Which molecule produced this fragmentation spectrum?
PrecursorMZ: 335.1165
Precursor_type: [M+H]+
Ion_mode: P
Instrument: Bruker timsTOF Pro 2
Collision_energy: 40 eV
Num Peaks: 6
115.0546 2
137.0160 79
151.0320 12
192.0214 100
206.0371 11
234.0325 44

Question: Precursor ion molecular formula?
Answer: C17H20ClN2O3+
Question: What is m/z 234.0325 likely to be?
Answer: C12H9ClNO2+
Question: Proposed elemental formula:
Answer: C17H19ClN2O3
Question: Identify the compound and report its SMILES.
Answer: O=C(CCc1ncc(-c2ccccc2Cl)o1)NCC1CCCO1
